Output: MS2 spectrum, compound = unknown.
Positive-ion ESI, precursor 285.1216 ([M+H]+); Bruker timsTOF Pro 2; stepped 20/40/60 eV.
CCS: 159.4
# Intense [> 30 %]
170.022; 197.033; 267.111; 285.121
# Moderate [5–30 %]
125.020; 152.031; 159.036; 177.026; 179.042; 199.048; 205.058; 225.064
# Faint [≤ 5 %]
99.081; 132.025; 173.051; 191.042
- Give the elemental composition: C14H15F3N2O
- Structure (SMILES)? CC1CCN(c2cc(C#N)ccc2C(F)(F)F)CC1O
